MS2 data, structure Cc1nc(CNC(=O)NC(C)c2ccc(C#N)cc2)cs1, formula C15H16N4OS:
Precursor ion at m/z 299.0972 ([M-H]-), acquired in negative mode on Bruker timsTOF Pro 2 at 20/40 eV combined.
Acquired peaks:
m/z (Th),rel_int,Annotation
102.0342,57,C7H4N-
102.0382,24,
127.0338,100,C5H7N2S-
171.0536,5,
171.0600,10,
